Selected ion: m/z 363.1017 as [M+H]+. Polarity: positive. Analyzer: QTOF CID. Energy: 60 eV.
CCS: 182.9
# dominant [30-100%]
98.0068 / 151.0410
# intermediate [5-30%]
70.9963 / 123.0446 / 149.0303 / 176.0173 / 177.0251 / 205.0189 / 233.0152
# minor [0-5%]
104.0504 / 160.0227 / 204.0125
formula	C17H18N2O5S
smiles	COc1cc(C(=O)N2CCCC2C(=O)O)ccc1OCc1cscn1
